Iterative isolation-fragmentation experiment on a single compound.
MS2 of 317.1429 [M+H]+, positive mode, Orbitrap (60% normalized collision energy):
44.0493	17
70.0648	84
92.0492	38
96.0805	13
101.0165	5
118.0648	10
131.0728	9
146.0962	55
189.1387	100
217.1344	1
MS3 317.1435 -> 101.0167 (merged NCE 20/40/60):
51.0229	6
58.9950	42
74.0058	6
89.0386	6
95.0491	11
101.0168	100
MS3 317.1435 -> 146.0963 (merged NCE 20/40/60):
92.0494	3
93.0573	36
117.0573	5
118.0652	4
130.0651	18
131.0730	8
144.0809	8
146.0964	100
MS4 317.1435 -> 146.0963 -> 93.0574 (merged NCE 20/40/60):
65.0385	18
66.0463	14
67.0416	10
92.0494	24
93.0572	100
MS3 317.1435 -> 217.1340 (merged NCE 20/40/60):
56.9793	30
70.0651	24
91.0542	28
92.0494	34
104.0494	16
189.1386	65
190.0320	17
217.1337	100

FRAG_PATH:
C16H21N4OS+ -(C13H16N2O)-> C3H5N2S+
C16H21N4OS+ -(C6H9N3OS)-> C10H12N+ -(C4H5)-> C6H7N+
C16H21N4OS+ -(C3H4N2S)-> C13H17N2O+
Q: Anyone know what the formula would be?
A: C16H20N4OS
Q: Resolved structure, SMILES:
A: O=C(CN1CCC(Cc2cccnc2)CC1)Nc1nccs1
